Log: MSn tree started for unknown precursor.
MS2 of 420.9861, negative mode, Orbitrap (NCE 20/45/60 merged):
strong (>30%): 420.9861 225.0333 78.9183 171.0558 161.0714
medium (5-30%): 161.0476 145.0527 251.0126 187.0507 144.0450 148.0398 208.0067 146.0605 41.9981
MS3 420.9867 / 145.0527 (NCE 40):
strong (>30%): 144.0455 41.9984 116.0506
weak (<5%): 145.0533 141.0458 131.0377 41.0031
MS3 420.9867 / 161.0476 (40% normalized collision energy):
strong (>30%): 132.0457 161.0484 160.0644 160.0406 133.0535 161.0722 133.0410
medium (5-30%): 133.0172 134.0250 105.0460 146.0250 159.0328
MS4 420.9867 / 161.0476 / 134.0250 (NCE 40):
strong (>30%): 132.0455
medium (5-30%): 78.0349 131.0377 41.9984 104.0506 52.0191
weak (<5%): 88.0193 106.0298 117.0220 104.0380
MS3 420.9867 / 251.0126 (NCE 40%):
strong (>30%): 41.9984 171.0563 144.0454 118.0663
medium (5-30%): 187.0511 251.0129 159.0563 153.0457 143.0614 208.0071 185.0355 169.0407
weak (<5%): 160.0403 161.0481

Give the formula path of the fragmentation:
C17H14BrN2O4S-, minus C8H7BrNO3S gives C9H7NO-
C17H14BrN2O4S-, minus C7H7Br gives C10H7N2O4S-
Question: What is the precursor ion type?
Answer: [M-H]-
Question: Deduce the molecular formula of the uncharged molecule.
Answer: C17H15BrN2O4S
Question: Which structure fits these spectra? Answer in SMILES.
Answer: O=C1CCc2cc(S(=O)(=O)NC(=O)Cc3ccc(Br)cc3)ccc2N1
